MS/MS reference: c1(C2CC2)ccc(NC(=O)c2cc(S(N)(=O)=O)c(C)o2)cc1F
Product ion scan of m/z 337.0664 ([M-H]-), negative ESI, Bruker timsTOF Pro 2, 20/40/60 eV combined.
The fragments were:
61.969 = 0.04
79.981 = 0.33
160.008 = 0.27
228.082 = 0.21
256.079 = 0.05
258.094 = 0.02
337.066 = 1.00
